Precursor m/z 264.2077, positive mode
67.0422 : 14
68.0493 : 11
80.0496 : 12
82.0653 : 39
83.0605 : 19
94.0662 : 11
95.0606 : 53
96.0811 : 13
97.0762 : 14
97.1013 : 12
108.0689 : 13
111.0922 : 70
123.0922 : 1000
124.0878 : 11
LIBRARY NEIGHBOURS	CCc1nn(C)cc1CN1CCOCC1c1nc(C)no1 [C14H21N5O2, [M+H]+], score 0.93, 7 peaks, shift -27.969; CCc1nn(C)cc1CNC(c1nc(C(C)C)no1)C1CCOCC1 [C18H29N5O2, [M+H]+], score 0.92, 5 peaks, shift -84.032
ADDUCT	[M+H]+
CANDIDATE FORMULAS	C12H26FN3O2 (-1.8 ppm), C15H25N3O (+2.5 ppm), C13H30NO2P (-3.8 ppm), C14H30ClNO (-4.4 ppm), C8H22FN9 (+8.4 ppm)
FORMULA	C15H25N3O
PRECURSOR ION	C15H26N3O+
FRAGMENTS	123.0922 C7H11N2+; 111.0922 C6H11N2+; 95.0606 C5H7N2+
SMILES	CCc1nn(C)cc1CNC(=O)C(C)(C)C1CCC1
INSTRUMENT	Bruker timsTOF Pro 2
COLLISION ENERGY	40 eV
CCS	170.0
